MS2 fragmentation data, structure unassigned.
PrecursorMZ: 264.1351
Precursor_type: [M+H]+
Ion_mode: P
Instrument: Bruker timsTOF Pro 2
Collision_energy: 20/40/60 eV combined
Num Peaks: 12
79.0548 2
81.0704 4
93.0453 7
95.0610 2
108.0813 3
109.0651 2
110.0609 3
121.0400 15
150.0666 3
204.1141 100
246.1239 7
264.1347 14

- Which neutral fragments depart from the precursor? H2O (water) to 246.1239, C2H4O2 (acetic acid) to 204.1141
- Best-fit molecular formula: C13H17N3O3
- SMILES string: Cc1ccc(C(=O)N2CCCCC2CC(=O)O)nn1
